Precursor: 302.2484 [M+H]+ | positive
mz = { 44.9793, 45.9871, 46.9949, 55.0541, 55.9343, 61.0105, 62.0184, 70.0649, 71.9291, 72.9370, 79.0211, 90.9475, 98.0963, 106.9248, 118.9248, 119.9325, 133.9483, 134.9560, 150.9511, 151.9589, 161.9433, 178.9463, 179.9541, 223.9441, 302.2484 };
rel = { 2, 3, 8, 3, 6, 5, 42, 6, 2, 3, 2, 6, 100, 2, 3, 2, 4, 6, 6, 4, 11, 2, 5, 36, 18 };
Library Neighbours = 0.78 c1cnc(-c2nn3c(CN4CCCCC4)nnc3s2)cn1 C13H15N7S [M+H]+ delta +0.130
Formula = C20H31NO
Class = Organonitrogen compounds / Amines
Groups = alcohol; tertiary amine; benzene ring; piperidine
Smiles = OC(CCN1CCCCC1)(c1ccccc1)C1CCCCC1
Name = trihexyphenidyl
Instrument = Orbitrap ID-X
Collision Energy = merged NCE 20/30/60
